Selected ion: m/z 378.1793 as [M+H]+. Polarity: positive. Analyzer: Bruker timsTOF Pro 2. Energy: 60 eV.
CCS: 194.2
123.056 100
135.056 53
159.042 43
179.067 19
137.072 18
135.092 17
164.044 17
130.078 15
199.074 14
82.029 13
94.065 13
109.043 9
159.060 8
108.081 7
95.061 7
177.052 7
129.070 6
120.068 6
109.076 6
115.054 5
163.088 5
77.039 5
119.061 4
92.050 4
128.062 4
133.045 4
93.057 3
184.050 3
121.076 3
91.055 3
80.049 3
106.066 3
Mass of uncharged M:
377.1715
What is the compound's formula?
C20H22F3N3O
Which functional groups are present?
amide; benzene ring; pyrrolidine; pyrazole; trifluoromethyl
Any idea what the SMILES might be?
Cn1cc(C(=O)N2CCC(c3ccc(C(F)(F)F)cc3)C2)c(C2CCC2)n1
Proper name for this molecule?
3-cyclobutyl-1-methyl-4-{3-[4-(trifluoromethyl)phenyl]pyrrolidine-1-carbonyl}-1H-pyrazole
